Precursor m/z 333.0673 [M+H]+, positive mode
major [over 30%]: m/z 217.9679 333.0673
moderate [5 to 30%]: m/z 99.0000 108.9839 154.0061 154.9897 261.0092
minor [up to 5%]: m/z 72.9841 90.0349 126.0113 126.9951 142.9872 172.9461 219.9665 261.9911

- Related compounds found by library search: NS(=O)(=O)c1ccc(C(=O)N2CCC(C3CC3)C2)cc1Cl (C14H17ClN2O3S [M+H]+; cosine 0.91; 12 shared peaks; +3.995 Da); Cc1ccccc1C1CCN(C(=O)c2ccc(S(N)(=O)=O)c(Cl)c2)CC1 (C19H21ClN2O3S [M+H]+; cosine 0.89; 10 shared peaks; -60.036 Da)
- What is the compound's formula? C13H17ClN2O4S
- In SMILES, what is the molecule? CCC1COCCN1C(=O)c1ccc(S(N)(=O)=O)c(Cl)c1
- MS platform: Bruker timsTOF Pro 2
- Which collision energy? stepped 20/40/60 eV
- CCS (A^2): 177.4
